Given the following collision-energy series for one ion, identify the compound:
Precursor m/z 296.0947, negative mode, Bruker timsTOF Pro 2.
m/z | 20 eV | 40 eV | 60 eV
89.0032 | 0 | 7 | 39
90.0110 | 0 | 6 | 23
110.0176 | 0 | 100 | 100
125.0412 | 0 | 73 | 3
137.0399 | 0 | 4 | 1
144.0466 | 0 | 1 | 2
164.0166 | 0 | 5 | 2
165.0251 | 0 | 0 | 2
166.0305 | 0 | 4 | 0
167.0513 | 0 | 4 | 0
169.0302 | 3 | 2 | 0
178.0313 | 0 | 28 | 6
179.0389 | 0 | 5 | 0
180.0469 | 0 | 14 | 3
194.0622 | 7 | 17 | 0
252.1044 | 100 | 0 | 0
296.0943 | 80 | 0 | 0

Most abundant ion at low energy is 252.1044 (C13H15FNO3-); at high energy it is 110.0176 (C6H3FO-).
Which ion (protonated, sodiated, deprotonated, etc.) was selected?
[M-H]-
Major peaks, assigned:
252.1044 C13H15FNO3-, 194.0622 C10H9FNO2-, 180.0469 C9H7FNO2-, 178.0313 C9H5FNO2-, 125.0412 C7H6FO-, 110.0176 C6H3FO-, 90.0110 C6H2O-, 89.0032 C6HO-
Based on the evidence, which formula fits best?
C14H16FNO5
Proposed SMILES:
O1CCN(C(=O)c2ccc(F)c(OC)c2)C(CC(=O)O)C1
